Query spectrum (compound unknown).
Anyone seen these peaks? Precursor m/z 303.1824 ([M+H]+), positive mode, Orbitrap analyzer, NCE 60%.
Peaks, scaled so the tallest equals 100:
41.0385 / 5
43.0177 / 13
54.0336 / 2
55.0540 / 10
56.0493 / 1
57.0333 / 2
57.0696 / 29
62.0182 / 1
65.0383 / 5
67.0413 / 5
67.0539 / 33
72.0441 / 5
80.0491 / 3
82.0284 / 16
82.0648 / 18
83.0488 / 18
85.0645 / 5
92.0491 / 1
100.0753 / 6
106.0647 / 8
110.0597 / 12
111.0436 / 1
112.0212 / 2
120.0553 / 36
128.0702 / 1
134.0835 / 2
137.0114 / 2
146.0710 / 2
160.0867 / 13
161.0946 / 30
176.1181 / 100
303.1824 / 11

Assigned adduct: [M+H]+. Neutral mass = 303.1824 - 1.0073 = 302.1751 Da.
We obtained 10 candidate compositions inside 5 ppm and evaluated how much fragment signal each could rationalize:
C9H22N10S +0.5 ppm, 50%
C13H23FN4O3 -1.0 ppm, 52%
C14H27N2O3P -2.7 ppm, 52%
C16H22N4O2 +2.8 ppm, 99%
C15H27ClN2O2 -3.3 ppm, 50%
Highest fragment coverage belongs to C16H22N4O2, which deviates by +2.8 ppm and has RDBE 8.
How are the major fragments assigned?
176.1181 C10H14N3+, loss of C6H9NO2
161.0946 C9H11N3+, loss of C7H12NO2
120.0553 C6H6N3+, loss of C10H17NO2
83.0488 C5H7O+, loss of C11H16N4O
82.0648 C5H8N+, loss of C11H15N3O2
82.0284 C4H4NO+, loss of C12H19N3O
67.0539 C5H7+, loss of C11H16N4O2
57.0696 C4H9+, loss of C12H14N4O2; butyl cation
43.0177 C2H3O+, loss of C14H20N4O
Candidate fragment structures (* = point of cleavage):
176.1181 *c1ccc2nc(C(C)(C)C)cn2n1
120.0553 *c1cn2nc(*)ccc2n1
83.0488 *CC1CCCO1
57.0696 *C(C)(C)C
Formula C16H22N4O2 - structure N(CC1CCCO1)C(=O)c1ccc2nc(C(C)(C)C)cn2n1.
